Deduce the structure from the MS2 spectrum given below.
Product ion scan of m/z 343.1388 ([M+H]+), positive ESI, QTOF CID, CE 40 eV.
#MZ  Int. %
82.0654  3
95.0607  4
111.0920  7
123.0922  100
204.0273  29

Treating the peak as [M+H]+ leaves a neutral of 343.1388 - 1.0073 = 342.1315 Da.
Mass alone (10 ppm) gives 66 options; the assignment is C15H17F3N4O2, error +3.4 ppm, RDBE 8.
My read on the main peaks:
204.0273 C8H5F3NO2+, loss of C7H13N3
123.0922 C7H11N2+, loss of C8H7F3N2O2
111.0920 C6H11N2+, loss of C9H7F3N2O2
95.0607 C5H7N2+, loss of C10H11F3N2O2
82.0654 C5H8N+, loss of C10H10F3N3O2
Parts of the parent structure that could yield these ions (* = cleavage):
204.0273 *C(=O)c1cccnc1OCC(F)(F)F
123.0922 *Cc1cn(C)nc1CC
111.0920 *c1cn(C)nc1CC
The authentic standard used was N-[(3-ethyl-1-methyl-1H-pyrazol-4-yl)methyl]-2-(2,2,2-trifluoroethoxy)pyridine-3-carboxamide, C15H17F3N4O2, SMILES CCc1nn(C)cc1CNC(=O)c1cccnc1OCC(F)(F)F.
